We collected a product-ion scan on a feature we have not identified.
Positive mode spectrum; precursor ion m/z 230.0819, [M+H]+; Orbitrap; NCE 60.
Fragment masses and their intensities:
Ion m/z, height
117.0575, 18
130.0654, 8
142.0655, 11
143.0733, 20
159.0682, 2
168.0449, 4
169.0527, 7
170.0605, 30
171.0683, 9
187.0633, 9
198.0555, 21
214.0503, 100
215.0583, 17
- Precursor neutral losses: CH3 (a methyl radical) to 215.0583; CH4O (methanol) to 198.0555
- Best-fit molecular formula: C13H11NO3
- Functional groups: carboxylic acid; methoxy; benzene ring; pyridine
- Translate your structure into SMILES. c1ccc(-c2cc(C(=O)O)ccc2OC)nc1
- Exam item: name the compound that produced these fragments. 4-methoxy-3-(pyridin-2-yl)benzoic acid
